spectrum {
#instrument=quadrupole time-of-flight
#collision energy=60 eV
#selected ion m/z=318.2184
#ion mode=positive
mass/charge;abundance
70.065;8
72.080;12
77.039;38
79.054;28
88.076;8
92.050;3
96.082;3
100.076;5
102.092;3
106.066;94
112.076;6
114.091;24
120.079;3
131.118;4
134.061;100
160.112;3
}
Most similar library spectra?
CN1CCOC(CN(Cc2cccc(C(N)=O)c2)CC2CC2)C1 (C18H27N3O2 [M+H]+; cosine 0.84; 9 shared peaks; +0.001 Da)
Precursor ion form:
[M+H]+
Determine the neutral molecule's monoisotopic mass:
317.2103
Determine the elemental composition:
C18H27N3O2
Which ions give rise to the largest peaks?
134.061 C8H8NO+, 106.066 C7H8N+, 77.039 C6H5+
Functional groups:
amide, tertiary amine, pyridine, morpholine
Structure, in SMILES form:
Cc1ccc(CC(=O)N(CC2CC2)CC2CN(C)CCO2)cn1
